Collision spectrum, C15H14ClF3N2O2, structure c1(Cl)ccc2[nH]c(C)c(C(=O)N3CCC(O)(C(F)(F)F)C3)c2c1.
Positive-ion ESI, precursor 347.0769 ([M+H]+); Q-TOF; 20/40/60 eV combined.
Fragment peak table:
strong (>30%): 182.0431 192.0216 347.0779
medium (5-30%): 91.0357 109.0261 110.0214 128.0496 129.0571 137.0200 139.0370 144.0258 154.0114 164.0275
weak (<5%): 69.0337 89.0198 116.0304 172.0870
